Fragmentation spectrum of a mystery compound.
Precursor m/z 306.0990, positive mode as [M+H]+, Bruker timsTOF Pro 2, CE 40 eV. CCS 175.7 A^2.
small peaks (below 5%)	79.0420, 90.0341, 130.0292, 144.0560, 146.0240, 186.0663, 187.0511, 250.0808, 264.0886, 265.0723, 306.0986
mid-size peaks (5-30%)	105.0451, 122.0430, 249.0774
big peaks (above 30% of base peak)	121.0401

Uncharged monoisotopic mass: 305.0913
Which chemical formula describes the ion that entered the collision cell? C16H12N5O2+
Which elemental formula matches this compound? C16H11N5O2
Count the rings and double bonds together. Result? 14
What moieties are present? benzene ring; pyridine
Report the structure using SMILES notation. Cc1nnc(-c2ccccc2-c2nc(-c3ccncc3)no2)o1
Identified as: 4-{5-[2-(5-methyl-1,3,4-oxadiazol-2-yl)phenyl]-1,2,4-oxadiazol-3-yl}pyridine
